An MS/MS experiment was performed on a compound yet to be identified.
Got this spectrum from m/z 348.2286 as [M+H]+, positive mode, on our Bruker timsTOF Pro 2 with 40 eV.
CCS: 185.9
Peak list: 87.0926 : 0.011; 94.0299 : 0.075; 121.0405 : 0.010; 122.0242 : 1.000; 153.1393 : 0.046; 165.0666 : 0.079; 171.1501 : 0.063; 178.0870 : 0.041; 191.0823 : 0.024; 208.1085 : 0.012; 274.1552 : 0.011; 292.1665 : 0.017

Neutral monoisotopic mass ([M+H]+): 348.2286 - 1.0073 = 347.2213 Da
Filtering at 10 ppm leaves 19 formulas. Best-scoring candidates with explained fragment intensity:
C19H29N3O3 +1.2 ppm, 93%
C14H30ClN7O +3.7 ppm, 16%
C13H30N7O2P +4.2 ppm, 11%
Result: C19H29N3O3 explains the most MS/MS signal at +1.2 ppm, RDBE 7.
So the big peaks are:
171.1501 C9H19N2O+, loss of C10H11NO2
165.0666 C8H9N2O2+, loss of C11H21NO
153.1393 C9H17N2+, loss of C10H13NO3
122.0242 C6H4NO2+, loss of C13H26N2O
94.0299 C5H4NO+, loss of C14H26N2O2
The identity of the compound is CC(C)COc1ncccc1C(=O)N1CCN(C2CCCC2O)CC1, formula C19H29N3O3.
